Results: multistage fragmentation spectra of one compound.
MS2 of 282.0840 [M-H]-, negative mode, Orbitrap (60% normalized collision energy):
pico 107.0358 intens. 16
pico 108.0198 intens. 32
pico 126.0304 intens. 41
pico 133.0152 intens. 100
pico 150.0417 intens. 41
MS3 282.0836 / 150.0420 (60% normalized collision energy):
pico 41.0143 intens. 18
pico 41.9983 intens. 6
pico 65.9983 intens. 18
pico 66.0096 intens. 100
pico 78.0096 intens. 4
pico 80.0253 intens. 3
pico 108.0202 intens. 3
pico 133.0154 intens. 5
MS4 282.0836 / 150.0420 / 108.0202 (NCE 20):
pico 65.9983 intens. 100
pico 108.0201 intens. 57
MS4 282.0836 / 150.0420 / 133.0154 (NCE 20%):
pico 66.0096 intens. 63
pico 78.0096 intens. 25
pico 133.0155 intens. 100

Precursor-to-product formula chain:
C10H12N5O5-, minus C5H8O4 gives C5H4N5O-, minus CH2N2 gives C4H2N3O-
C10H12N5O5-, minus C5H8O4 gives C5H4N5O-, minus H3N gives C5HN4O-
Chemical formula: C10H13N5O5. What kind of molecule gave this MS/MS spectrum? Nucleosides, nucleotides, and analogues > Purine nucleosides. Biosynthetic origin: Carbohydrates; Nucleosides; Purine nucleos(t)ides. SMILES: Nc1nc(=O)c2ncn(C3OC(CO)C(O)C3O)c2[nH]1. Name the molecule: guanosine.
